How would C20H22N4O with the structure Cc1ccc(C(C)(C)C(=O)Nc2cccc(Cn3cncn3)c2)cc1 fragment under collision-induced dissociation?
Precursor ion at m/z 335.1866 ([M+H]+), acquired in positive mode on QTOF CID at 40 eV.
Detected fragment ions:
238.160 ... 4
224.108 ... 10
223.140 ... 3
210.092 ... 3
196.113 ... 3
159.081 ... 2
134.061 ... 5
133.102 ... 100
131.086 ... 2
105.071 ... 80
93.071 ... 9
91.055 ... 6
